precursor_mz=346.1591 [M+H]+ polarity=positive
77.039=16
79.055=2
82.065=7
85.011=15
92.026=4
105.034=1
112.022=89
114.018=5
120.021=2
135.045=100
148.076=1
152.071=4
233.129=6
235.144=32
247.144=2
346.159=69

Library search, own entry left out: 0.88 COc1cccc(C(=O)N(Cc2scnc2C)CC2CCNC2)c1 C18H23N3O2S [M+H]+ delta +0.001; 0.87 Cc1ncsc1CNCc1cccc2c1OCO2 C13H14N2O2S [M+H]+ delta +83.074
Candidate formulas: C18H20F5N (+0.7 ppm), C18H23N3O2S (+2.1 ppm), C11H26ClFN5O2P (+6.2 ppm); 59 CHNOPSFCl formulas within 10 ppm
Which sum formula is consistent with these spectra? C18H23N3O2S
Diagnostic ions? 135.045 = methylenedioxybenzyl or methoxybenzoyl; 77.039 = phenyl
SMILES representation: COc1ccccc1C(=O)N(Cc1scnc1C)CC1CCNC1
Which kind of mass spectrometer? Bruker timsTOF Pro 2
Collision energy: 20/40/60 eV combined
Collision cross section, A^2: 179.5
